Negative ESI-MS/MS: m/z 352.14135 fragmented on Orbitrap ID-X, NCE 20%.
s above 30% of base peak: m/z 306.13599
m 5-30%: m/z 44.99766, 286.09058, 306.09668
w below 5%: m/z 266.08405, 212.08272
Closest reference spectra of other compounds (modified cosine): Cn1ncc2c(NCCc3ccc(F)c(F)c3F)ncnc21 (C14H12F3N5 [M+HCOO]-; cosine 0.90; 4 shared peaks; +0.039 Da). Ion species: [M+HCOO]-. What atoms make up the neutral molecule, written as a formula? C17H17N5O. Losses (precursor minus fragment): CH2O2 (formic acid from the adduct) to 306.13599. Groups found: amide, benzene ring, imidazole. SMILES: Cc1cnc(C(=O)Nc2cccc(-c3nc(C)c(C)[nH]3)c2)cn1.
